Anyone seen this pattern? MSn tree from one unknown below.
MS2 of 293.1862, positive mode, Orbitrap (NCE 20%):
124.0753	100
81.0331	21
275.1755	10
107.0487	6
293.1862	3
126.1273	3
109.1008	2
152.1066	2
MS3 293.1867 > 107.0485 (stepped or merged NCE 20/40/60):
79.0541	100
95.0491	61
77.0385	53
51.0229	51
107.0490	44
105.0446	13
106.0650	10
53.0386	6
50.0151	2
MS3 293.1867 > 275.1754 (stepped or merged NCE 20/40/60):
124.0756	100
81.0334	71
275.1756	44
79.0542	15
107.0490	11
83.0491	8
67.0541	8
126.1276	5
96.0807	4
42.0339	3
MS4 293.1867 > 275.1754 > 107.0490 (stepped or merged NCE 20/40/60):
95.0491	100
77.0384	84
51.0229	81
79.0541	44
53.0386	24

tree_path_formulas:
C16H25N2O3+ -(C9H18N2O2)-> C7H7O+
C16H25N2O3+ -(H2O)-> C16H23N2O2+ -(C9H16N2O)-> C7H7O+
1. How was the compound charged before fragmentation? [M+H]+
2. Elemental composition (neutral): C16H24N2O3
3. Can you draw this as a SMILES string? O=C(NCCC1CCCCC1O)NC1CC1c1ccco1
